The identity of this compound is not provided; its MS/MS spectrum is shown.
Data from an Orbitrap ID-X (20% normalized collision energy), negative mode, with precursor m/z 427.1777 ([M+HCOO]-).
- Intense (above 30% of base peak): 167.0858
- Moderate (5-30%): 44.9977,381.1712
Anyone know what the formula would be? C24H22N4O
SMILES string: N(CCn1cc(-c2cccnc2)cn1)C(=O)C(c1ccccc1)c1ccccc1
